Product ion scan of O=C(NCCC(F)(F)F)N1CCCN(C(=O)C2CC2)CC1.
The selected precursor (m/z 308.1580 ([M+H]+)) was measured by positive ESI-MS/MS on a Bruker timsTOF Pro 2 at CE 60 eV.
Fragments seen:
- short (<5%): 98.0839 [C5H10N2+]; 84.0451 [C4H6NO+]; 85.0766 [C4H9N2+]; 82.0660 [C5H8N+]
- medium (5-30%): 99.0560 [C4H7N2O+]; 99.0917 [C5H11N2+]; 69.0340 [C4H5O+]; 73.0763 [C3H9N2+]
- tall (>30%): 101.1078 [C5H13N2+]; 127.0871 [C6H11N2O+]; 84.0812 [C5H10N+]
